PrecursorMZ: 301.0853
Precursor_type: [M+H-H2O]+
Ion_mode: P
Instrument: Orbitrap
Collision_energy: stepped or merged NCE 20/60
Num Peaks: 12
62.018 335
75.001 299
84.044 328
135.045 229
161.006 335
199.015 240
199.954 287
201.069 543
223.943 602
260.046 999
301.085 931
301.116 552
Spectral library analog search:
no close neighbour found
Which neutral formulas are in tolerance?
C20H14O4 (-2.0 ppm), C15H14F4O3 (+2.1 ppm), C9H19FN2O7S (-3.5 ppm), C13H14N6O2S (-4.1 ppm), C15H17F3O2S (-4.9 ppm); 36 CHNOPSFCl formulas within 5 ppm
Neutral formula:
C20H14O4
